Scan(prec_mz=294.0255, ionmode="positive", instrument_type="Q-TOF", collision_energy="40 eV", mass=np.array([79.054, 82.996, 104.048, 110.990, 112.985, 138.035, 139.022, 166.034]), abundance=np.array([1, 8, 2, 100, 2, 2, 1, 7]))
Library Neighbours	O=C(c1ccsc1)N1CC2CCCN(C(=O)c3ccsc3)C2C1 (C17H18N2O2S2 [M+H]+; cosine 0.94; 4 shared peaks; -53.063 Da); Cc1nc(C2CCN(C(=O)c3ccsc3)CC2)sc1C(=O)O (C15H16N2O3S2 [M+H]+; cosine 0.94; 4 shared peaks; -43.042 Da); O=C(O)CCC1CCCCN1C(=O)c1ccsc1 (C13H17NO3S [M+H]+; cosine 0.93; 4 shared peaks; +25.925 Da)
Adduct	[M+H]+
Candidate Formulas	C13H11NO3S2 (+0.6 ppm), C10H7ClF3N3O2 (+1.1 ppm), C12H14Cl2FNS (-8.8 ppm); 53 CHNOPSFCl formulas within 10 ppm
Formula	C13H11NO3S2
Fragments	166.034 C8H8NOS+, 110.990 C5H3OS+, 82.996 C4H3S+
Smiles	O=C(Nc1sc2c(c1C(=O)O)CCC2)c1ccsc1
